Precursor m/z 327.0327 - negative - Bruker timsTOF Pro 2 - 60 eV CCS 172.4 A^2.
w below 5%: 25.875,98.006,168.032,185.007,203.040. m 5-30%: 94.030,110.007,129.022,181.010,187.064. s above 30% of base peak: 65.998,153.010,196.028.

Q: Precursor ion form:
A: [M-H]-
Q: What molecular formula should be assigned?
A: C12H13ClN4O3S
Q: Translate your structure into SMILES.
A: Cc1c(Cl)c(C(=O)NCCc2nc(C(=O)O)cs2)nn1C
Q: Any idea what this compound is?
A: 2-{2-[(4-chloro-1,5-dimethyl-1H-pyrazol-3-yl)formamido]ethyl}-1,3-thiazole-4-carboxylic acid
